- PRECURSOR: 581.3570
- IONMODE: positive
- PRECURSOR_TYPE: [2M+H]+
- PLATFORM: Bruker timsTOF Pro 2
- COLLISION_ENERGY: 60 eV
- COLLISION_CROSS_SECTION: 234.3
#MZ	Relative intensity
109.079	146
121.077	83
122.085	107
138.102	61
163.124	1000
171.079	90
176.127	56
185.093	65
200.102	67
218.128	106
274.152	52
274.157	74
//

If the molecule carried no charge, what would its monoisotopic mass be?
290.1743
For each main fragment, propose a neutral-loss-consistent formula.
163.124 C10H15N2+; 122.085 C7H10N2+; 121.077 C7H9N2+; 109.079 C6H9N2+
Molecular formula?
C15H22N4O2
Substructure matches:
amide, alcohol, secondary amine, imidazole
Compound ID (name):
3-[2-(1-cyclopropyl-1H-imidazol-2-yl)-3,3-dimethylazetidine-1-carbonyl]azetidin-3-ol
Elucidated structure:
CC1(C)CN(C(=O)C2(O)CNC2)C1c1nccn1C1CC1
